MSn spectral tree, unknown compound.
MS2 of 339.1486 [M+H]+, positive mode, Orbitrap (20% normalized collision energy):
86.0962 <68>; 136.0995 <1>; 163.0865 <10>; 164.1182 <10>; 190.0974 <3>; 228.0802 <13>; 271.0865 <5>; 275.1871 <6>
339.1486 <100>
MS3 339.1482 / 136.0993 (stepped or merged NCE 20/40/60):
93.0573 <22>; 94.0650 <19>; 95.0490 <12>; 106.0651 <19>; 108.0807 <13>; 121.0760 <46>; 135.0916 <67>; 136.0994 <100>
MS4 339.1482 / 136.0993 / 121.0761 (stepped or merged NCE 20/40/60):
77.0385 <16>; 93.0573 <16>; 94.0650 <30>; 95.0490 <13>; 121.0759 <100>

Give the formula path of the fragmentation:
C15H23N4O3S+, minus C7H11N2O3S gives C8H12N2+, minus CH3 gives C7H9N2+
From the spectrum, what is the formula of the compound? C15H22N4O3S. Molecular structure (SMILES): Cc1cc2c(cc1NC(=O)NC1CCCC1)N(C)S(=O)(=O)N2C.
